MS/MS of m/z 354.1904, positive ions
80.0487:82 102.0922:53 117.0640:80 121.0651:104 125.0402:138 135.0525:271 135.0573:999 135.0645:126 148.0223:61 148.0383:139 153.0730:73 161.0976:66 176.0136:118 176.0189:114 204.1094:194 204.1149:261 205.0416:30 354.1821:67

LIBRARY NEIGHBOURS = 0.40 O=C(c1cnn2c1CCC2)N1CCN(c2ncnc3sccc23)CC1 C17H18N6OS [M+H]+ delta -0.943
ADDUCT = [M+Na]+
FORMULA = C17H25N5O2
FRAGMENTS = 204.1149 C11H14N3O+; 135.0573 C7H7N2O+; 135.0525 C5H8N2NaO+
SMILES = CCc1nnc(CC2CCC(NC(=O)c3c(C)nn(C)c3C)C2)o1
INSTRUMENT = Bruker timsTOF Pro 2
COLLISION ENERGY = 40 eV
CCS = 188.9
